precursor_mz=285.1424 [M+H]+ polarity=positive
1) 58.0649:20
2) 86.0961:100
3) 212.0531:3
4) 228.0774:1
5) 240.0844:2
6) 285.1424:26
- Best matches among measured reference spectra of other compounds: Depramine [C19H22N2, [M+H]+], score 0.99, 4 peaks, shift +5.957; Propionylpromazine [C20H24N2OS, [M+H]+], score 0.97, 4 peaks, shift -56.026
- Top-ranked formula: C17H20N2S
- Write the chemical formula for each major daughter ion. 86.0961 C5H12N+; 58.0649 C3H8N+
- Rings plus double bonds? 9
- Chemical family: Organoheterocyclic compounds > Benzothiazines > Phenothiazines
- Structure, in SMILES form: CN(C)CCCN1c2ccccc2Sc2ccccc21
- Compound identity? promazine
- Instrument: Orbitrap ID-X
- Collision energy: NCE 20%
